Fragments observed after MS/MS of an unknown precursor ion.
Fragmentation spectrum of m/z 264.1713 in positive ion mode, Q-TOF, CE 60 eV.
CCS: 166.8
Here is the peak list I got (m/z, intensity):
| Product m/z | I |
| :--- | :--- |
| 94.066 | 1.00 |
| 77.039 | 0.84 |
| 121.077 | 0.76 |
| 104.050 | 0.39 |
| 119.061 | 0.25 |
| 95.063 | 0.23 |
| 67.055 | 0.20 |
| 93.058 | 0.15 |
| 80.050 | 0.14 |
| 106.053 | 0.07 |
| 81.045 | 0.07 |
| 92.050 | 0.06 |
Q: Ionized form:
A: [M+H]+
Q: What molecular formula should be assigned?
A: C14H21N3O2
Q: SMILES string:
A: [nH]1cnc2c1CCC(NC(=O)C1(C)CCCOC1)C2
Q: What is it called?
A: 3-methyl-N-(4,5,6,7-tetrahydro-1H-1,3-benzodiazol-5-yl)oxane-3-carboxamide
